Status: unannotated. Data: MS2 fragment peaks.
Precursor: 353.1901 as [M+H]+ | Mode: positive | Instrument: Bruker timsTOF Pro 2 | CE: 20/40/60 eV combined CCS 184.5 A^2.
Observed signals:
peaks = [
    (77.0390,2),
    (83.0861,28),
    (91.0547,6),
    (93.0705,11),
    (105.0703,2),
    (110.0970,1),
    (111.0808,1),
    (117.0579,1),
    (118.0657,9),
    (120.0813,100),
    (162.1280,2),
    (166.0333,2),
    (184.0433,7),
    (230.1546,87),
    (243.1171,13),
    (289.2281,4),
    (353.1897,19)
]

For [M+H]+ the neutral molecule weighs 353.1901 - 1.0073 = 352.1828.
With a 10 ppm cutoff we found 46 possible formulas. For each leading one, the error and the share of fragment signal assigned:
C16H22F2N6O +1.4 ppm, 99%
C18H28N2O3S +2.2 ppm, 100%
C19H21FN6 +4.7 ppm, 98%
Result: C18H28N2O3S explains the most MS/MS signal at +2.2 ppm, RDBE 6.
Going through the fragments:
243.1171 C11H19N2O2S+, loss of C7H10O
230.1546 C15H20NO+, loss of C3H9NO2S
184.0433 C8H10NO2S+, loss of C10H19NO
120.0813 C8H10N+, loss of C10H19NO3S
118.0657 C8H8N+, loss of C10H21NO3S
93.0705 C7H9+, loss of C11H20N2O3S
83.0861 C6H11+, loss of C12H18N2O3S
Matched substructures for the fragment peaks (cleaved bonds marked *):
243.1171 *NCc1ccccc1CS(=O)(=O)NC(C)C
230.1546 *Cc1ccccc1CNC(=O)C1CCCCC1
120.0813 *Cc1ccccc1CN*
118.0657 *Cc1ccccc1CN*
Match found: C18H28N2O3S / CC(C)NS(=O)(=O)Cc1ccccc1CNC(=O)C1CCCCC1
